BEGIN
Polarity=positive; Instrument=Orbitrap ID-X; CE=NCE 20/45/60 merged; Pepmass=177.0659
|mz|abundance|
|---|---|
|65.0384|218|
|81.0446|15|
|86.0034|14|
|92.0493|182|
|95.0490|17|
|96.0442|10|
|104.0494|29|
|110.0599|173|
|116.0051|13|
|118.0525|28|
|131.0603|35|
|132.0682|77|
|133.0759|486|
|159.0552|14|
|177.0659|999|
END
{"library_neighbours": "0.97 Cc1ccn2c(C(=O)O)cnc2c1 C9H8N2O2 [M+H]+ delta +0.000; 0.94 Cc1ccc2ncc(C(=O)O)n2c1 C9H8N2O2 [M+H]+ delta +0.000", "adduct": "[M+H]+", "candidate_formulas": "C9H8N2O2 (+0.3 ppm)", "formula": "C9H8N2O2", "fragments": "133.0759 C8H9N2+; 132.0682 C8H8N2+; 131.0603 C8H7N2+", "smiles": "n1cc(C(=O)O)n2c(C)cccc12"}
